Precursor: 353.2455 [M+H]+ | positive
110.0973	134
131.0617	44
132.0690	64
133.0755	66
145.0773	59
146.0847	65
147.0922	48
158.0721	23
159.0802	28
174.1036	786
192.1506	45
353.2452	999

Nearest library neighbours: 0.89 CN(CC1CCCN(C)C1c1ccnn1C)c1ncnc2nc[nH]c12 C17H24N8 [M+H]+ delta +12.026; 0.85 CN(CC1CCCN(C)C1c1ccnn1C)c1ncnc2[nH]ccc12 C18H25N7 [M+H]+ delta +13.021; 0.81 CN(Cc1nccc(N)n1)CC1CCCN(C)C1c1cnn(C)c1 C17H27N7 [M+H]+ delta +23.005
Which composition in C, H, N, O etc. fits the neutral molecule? C20H28N6
Best-matching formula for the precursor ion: C20H29N6+
For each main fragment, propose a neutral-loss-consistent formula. 174.1036 C10H12N3+; 133.0755 C8H9N2+; 110.0973 C7H12N+
Tentative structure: C1CC(CN(C)c2nc3ccccc3n2C)C(c2ccnn2C)N(C)C1
Instrument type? Bruker timsTOF Pro 2
Which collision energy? stepped 20/40/60 eV
Collision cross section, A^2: 181.2
